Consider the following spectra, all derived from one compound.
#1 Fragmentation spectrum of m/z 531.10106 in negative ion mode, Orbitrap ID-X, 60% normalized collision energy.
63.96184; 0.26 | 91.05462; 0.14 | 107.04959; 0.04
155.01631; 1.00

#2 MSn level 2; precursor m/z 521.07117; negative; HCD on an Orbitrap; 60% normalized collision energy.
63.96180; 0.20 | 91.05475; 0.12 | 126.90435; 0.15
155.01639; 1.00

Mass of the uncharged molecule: 486.1029 from 531.10106 as [M+HCOO]-; 486.1018 from 521.07117 as [M+Cl]-.
Question: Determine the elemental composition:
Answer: C24H23ClN2O5S
Question: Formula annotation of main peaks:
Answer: from the [M+Cl]- precursor, 91.05475 C7H7-, 63.96180 O2S-
Question: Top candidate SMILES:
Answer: Cc1ccc(S(=O)(=O)N(CC(=O)Nc2ccc3c(c2)OCCO3)Cc2ccc(Cl)cc2)cc1
Question: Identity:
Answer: 2-{(4-chlorobenzyl)[(4-methylphenyl)sulfonyl]amino}-N-(2,3-dihydro-1,4-benzodioxin-6-yl)acetamide
